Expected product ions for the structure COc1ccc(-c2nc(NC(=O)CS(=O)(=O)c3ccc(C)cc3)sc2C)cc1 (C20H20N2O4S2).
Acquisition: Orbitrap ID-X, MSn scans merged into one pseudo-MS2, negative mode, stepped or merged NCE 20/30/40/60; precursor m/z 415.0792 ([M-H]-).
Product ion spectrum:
x=63.962 y=100 O2S-,
x=169.033 y=83 C8H9O2S-,
x=78.986 y=83 CH3O2S-,
x=195.012 y=19 C9H7O3S-,
x=415.079 y=9 C20H19N2O4S2-,
x=60.975 y=4 CHOS-,
x=103.957 y=3 C2O3S-,
x=59.967 y=3 COS-
